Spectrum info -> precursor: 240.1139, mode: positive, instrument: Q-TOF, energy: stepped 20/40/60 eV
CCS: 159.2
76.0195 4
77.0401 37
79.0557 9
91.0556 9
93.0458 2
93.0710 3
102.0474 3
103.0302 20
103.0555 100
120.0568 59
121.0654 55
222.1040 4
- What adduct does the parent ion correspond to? [M+H]+
- Neutral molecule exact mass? 239.1059
- Give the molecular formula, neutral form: C14H13N3O
- Which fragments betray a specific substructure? 91.0556 = benzyl/tropylium; 77.0401 = phenyl
- From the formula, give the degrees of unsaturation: 10
- Functional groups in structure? alcohol, nitrile, benzene ring, pyridine
- Which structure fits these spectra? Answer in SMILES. N#Cc1ccc(NC(CO)c2ccccc2)nc1
